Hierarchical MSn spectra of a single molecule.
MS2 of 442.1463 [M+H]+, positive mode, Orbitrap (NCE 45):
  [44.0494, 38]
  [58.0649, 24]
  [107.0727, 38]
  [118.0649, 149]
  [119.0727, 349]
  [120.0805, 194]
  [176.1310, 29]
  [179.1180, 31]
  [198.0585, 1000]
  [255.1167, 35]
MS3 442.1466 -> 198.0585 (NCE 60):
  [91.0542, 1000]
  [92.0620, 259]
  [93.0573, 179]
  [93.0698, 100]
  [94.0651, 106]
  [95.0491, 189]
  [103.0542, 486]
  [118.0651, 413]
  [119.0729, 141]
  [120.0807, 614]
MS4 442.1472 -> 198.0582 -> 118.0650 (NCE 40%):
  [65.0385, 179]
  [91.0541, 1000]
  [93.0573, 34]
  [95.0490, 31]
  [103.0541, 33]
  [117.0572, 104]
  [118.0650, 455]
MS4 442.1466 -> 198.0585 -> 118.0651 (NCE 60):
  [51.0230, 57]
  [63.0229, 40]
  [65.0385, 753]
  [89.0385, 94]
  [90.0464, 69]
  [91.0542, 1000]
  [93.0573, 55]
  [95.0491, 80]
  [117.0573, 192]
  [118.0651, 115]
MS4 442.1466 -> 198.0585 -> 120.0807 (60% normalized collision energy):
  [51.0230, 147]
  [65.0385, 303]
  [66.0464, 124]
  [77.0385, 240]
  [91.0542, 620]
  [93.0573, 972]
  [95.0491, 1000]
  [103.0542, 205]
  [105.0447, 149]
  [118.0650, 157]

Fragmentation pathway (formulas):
C19H28N3O5S2+ -(C10H16N2O3S)-> C9H12NO2S+ -(CH4O2S)-> C8H8N+
C19H28N3O5S2+ -(C10H16N2O3S)-> C9H12NO2S+ -(CH4O2S)-> C8H8N+
C19H28N3O5S2+ -(C10H16N2O3S)-> C9H12NO2S+ -(CH2O2S)-> C8H10N+
FORMULA: C19H27N3O5S2
SMILES: CN(CCOc1ccc(NS(C)(=O)=O)cc1)CCc1ccc(NS(C)(=O)=O)cc1
NAME: Dofetilide
